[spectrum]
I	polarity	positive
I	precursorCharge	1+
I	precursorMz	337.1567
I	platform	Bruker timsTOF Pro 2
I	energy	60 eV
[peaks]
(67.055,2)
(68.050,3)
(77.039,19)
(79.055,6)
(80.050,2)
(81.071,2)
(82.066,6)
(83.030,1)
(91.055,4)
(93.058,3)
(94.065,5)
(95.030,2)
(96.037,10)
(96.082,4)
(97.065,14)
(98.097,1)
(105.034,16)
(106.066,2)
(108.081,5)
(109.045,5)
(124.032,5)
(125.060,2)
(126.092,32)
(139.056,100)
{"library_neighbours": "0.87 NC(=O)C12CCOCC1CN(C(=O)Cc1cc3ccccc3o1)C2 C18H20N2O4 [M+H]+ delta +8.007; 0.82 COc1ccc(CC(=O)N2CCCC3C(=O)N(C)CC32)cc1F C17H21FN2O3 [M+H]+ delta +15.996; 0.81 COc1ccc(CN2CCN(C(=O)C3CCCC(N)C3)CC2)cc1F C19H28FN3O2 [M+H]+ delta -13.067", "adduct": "[M+H]+", "neutral_mass": "336.1485", "formula": "C17H21FN2O4", "precursor_ion": "C17H22FN2O4+", "groups": "amide, methoxy, benzene ring, pyrrolidine, aryl fluoride", "smiles": "COc1ccc(CC(=O)N2CC3COCCC3(C(N)=O)C2)cc1F"}
